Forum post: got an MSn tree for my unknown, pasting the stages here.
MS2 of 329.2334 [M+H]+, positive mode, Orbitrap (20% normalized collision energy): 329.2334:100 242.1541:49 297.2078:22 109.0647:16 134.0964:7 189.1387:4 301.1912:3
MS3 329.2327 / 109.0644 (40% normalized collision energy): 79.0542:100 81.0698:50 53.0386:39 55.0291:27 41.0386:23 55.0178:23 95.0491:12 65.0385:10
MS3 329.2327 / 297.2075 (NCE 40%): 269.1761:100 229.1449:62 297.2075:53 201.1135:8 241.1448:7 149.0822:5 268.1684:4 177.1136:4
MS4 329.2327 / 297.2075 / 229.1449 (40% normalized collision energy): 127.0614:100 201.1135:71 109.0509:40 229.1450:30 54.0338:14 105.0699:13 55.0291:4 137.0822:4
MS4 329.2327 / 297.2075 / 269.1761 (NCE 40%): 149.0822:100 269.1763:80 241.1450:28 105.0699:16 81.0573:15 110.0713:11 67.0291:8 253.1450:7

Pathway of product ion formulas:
C19H29N4O+, minus C12H20N4 gives C7H9O+
C19H29N4O+, minus CH4O gives C18H25N4+, minus C5H8 gives C13H17N4+
C19H29N4O+, minus CH4O gives C18H25N4+, minus C2H4 gives C16H21N4+
Question: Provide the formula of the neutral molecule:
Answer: C19H28N4O
Question: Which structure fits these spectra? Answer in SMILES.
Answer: CCn1c(Cc2ccccc2C)nnc1N1CCCC(C)(OC)C1
